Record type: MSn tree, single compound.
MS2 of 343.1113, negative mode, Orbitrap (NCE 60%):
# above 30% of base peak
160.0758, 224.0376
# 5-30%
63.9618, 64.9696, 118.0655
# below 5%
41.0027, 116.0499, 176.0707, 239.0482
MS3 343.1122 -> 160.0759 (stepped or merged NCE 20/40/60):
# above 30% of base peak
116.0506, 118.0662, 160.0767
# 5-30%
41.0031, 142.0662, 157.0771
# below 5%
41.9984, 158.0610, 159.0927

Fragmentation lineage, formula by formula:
C18H19N2O3S- -(C8H9NO2S)-> C10H10NO-
1. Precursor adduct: [M-H]-
2. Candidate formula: C18H20N2O3S
3. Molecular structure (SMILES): CC(=O)N1CCc2cc(S(=O)(=O)NC(C)c3ccccc3)ccc21
